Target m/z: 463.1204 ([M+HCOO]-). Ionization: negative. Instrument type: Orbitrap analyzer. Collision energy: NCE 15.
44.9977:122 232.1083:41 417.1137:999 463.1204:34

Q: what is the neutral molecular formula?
C20H20ClFN4O3
Determine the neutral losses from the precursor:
CH2O2 (formic acid from the adduct) to 417.1137
What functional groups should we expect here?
amide, lactam, aniline nitrogen, benzene ring, aryl fluoride, aryl chloride
What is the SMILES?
CNC(=O)CNC(=O)c1cccc(NC2CCN(c3ccc(Cl)c(F)c3)C2=O)c1
